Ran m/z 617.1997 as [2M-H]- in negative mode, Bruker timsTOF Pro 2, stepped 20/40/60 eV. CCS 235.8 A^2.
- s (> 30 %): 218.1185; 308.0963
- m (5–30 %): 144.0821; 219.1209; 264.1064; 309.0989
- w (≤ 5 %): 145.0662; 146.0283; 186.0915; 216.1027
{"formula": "C15H19NO4S", "fragments": "308.0963 C15H18NO4S-, 264.1064 C14H18NO2S-, 218.1185 C13H16NO2-", "rdbe": "7", "groups": "carboxylic acid, amide, methoxy, thioether, benzene ring", "smiles": "COc1ccccc1CCC(=O)NC1(C(=O)O)CCSC1"}
